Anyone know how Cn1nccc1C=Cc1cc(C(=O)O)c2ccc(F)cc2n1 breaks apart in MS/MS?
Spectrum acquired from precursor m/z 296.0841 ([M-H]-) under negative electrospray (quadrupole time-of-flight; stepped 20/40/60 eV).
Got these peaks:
large (30-100%) at m/z 252.0944.
medium (5-30%) at m/z 237.0707	208.0570.
small (0-5%) at m/z 251.0853	250.0793	236.0641	232.0878.
Collision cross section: 175.0
